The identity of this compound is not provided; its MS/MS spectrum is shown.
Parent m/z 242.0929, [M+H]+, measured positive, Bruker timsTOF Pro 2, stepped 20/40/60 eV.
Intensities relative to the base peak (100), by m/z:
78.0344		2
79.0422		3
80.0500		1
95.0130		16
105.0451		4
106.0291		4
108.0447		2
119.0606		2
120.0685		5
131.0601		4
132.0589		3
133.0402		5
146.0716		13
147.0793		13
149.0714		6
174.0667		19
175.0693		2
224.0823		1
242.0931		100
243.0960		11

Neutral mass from [M+H]+: 242.0929 - 1.0073 = 241.0856 Da.
Tolerance 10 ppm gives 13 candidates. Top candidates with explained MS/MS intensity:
C5H13ClFN7O +0.9 ppm, 65%
C13H11N3O2 +2.1 ppm, 84%
C10H12FN3O3 -2.7 ppm, 69%
best_formula=C13H11N3O2 ppm_error=+2.1 rdbe=10
Main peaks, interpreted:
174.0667 C9H8N3O+, loss of C4H4O
146.0716 C8H8N3+, loss of C5H4O2
131.0601 C8H7N2+, loss of C5H5NO2
95.0130 C5H3O2+, loss of C8H9N3
Observed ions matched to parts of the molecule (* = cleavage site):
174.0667 *C(=O)Nc1ccc2[nH]c(C)nc2c1
146.0716 *Nc1ccc2[nH]c(C)nc2c1
131.0601 *c1ccc2[nH]c(C)nc2c1
95.0130 *C(=O)c1ccco1
All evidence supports C13H11N3O2 with the connectivity Cc1nc2cc(NC(=O)c3ccco3)ccc2[nH]1.
